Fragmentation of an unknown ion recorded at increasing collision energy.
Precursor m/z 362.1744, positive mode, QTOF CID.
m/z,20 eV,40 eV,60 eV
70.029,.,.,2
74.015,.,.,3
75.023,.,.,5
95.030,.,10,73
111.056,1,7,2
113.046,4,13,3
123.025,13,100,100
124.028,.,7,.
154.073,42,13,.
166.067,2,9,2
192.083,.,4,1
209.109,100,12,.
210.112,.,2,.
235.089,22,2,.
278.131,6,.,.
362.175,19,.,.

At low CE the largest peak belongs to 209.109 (C11H14FN2O+); by high CE, 123.025 (C7H4FO+) is largest.
Q: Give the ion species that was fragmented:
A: [M+H]+
Q: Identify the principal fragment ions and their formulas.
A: 235.089 C12H12FN2O2+, 209.109 C11H14FN2O+, 154.073 C5H8N5O+, 123.025 C7H4FO+, 95.030 C6H4F+
Q: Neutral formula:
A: C16H20FN7O2
Q: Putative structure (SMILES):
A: CC(NC(=O)N1CCN(C(=O)c2cccc(F)c2)CC1)c1nnnn1C
